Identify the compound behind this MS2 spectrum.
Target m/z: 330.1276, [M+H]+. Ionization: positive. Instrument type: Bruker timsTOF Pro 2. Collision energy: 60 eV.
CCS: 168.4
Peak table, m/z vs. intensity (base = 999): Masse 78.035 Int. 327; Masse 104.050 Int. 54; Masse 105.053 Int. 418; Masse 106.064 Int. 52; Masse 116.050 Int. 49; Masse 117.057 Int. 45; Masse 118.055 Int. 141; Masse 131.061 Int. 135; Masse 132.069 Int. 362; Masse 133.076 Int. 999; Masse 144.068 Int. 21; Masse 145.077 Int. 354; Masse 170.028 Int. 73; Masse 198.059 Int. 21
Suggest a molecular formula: C17H19N3O2S
Annotated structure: c1cc(NCCc2cn3ccccc3n2)ccc1S(=O)(=O)CC
Chemical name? 4-(ethanesulfonyl)-N-(2-{imidazo[1,2-a]pyridin-2-yl}ethyl)aniline
